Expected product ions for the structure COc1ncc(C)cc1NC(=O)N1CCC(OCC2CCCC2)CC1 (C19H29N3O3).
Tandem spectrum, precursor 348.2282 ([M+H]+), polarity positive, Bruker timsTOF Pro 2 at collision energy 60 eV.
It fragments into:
high (above 30% of base peak): 150.043 [C7H6N2O2+]. mid (5-30%): 105.046 [C6H5N2+]; 106.053 [C6H6N2+]; 165.067 [C8H9N2O2+]. low (below 5%): 78.035 [C5H4N+]; 79.043 [C5H5N+]; 94.053 [C5H6N2+]; 109.077 [C6H9N2+]; 121.040 [C6H5N2O+]; 122.048 [C6H6N2O+]; 133.040 [C7H5N2O+]; 137.072 [C7H9N2O+].
CCS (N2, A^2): 199.5
